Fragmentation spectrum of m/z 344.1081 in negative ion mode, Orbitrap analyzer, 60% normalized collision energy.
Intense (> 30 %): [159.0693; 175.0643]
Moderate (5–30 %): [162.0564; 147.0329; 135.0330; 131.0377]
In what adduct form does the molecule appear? [M-H]-
Which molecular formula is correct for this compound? C17H19N3O3S
Structure, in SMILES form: O=S(=O)(c1ccc2c(c1)CCCC(=O)N2)N(C)Cc1cccnc1
